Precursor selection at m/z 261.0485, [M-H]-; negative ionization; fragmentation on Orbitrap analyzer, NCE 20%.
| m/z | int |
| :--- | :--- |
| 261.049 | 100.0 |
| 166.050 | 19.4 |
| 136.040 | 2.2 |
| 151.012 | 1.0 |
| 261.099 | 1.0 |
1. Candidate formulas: C7H16ClFN2O3S (+1.4 ppm), C13H8F2N2O2 (+1.5 ppm), C10H9F3N2O3 (-2.9 ppm); 18 CHNOPSFCl formulas within 5 ppm
2. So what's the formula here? C10H9F3N2O3
3. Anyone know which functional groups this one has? amide, trifluoromethyl
4. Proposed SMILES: O=C(Nc1cc(C(F)(F)F)no1)C1C2COCC21
